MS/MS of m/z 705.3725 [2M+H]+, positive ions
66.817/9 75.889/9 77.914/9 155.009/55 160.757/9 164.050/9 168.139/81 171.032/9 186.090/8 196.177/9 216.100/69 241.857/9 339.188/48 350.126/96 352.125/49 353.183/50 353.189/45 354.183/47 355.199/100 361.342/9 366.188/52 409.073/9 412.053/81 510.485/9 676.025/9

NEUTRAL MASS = 352.1821
FORMULA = C18H28N2O3S
FRAGMENTS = 353.189 C18H29N2O3S+, 168.139 C10H18NO+
SMILES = Cc1ccc(C)c(S(=O)(=O)NC(C)(C)C(=O)NCC2CCCC2)c1
NAME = N-(cyclopentylmethyl)-2-(2,5-dimethylbenzenesulfonamido)-2-methylpropanamide
INSTRUMENT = Bruker timsTOF Pro 2
COLLISION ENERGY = 40 eV
CCS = 261.6
